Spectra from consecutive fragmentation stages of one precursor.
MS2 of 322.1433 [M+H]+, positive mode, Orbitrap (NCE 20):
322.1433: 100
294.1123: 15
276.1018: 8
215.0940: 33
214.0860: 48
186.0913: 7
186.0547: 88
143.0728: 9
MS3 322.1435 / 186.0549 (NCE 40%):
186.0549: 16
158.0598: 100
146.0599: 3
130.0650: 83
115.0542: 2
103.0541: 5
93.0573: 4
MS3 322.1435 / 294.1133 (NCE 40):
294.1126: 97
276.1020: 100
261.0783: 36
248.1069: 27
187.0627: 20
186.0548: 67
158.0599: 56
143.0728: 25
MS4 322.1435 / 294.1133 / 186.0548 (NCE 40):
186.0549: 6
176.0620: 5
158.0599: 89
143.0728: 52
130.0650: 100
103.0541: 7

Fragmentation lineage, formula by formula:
C20H20NO3+, minus C9H12O gives C11H8NO2+
C20H20NO3+, minus C2H4 gives C18H16NO3+, minus C7H8O gives C11H8NO2+
Formula: C20H19NO3
Smiles: CCOC(=O)c1cc2ccccc2nc1COc1ccccc1C
